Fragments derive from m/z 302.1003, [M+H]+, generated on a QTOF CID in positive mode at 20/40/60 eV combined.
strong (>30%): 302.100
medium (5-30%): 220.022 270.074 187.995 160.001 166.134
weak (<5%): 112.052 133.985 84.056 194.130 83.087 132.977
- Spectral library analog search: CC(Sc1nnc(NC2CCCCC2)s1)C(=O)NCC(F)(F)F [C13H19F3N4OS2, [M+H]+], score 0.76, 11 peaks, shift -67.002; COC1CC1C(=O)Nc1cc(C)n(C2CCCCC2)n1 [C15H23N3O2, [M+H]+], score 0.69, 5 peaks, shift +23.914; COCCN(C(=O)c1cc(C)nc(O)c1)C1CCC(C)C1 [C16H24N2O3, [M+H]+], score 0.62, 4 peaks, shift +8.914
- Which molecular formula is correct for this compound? C12H19N3O2S2
- For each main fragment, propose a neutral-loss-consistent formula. 270.074 C11H16N3OS2+; 220.022 C6H10N3O2S2+; 187.995 C5H6N3OS2+
- Write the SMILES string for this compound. COC(=O)C(C)Sc1nnc(NC2CCCCC2)s1
- Chemical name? methyl 2-{[5-(cyclohexylamino)-1,3,4-thiadiazol-2-yl]sulfanyl}propanoate
